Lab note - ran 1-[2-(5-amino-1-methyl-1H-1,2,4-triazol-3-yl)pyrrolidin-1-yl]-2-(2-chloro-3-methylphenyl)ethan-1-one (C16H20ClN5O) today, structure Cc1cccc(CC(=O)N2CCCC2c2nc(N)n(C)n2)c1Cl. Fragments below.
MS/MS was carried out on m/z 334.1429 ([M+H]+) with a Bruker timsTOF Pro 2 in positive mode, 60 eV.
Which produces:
77.039		12.2 <C6H5+>
78.037		19.5
95.061		26.6
99.067		50.8 <C3H7N4+>
103.055		28.9 <C8H7+>
111.067		24.0 <C4H7N4+>
139.031		100.0 <C8H8Cl+>
151.099		78.0 <C7H11N4+>
